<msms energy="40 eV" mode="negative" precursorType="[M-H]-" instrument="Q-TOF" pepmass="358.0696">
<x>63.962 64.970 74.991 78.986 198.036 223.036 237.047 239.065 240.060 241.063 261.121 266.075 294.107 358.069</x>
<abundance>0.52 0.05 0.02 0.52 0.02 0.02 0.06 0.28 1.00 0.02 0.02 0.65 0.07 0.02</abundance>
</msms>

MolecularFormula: C17H17N3O2S2
Exam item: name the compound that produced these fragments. 3-{[5-(4-methylphenyl)thieno[2,3-d]pyrimidin-4-yl]amino}-1lambda6-thiolane-1,1-dione
Structure, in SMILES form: n1cnc(NC2CCS(=O)(=O)C2)c2c(-c3ccc(C)cc3)csc12
